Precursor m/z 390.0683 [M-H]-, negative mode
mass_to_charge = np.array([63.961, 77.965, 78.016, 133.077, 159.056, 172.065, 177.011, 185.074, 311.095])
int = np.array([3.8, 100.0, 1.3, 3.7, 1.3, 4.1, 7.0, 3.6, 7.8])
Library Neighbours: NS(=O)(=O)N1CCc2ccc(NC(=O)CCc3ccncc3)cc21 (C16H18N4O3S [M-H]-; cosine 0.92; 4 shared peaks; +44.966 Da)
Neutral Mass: 391.0757
Formula: C18H18ClN3O3S
Fragments: 311.095 C18H16ClN2O-; 177.011 C10H6ClO-; 133.077 C8H9N2-; 77.965 NO2S-; 63.961 O2S-
Groups: amide, aniline nitrogen, sulfonamide, benzene ring, aryl chloride
Smiles: NS(=O)(=O)N1CCc2ccc(NC(=O)C3CC3c3cccc(Cl)c3)cc21
Instrument: Bruker timsTOF Pro 2
Collision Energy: 40 eV
Ccs: 205.1
